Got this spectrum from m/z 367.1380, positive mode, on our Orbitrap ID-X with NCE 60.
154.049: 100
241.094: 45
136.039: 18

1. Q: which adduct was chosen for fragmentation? [M+Na]+
2. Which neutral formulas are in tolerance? C16H28Cl2F2O (+0.7 ppm), C17H20N4O4 (+0.9 ppm), C14H21FN4O5 (-2.4 ppm), C19H27Cl2F (+4.1 ppm), C12H29ClN4OS2 (+4.8 ppm); 32 CHNOPSFCl formulas within 5 ppm
3. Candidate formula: C17H20N4O4
4. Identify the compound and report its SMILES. COc1nccnc1OC1CCCN(C(=O)c2cccn(C)c2=O)C1
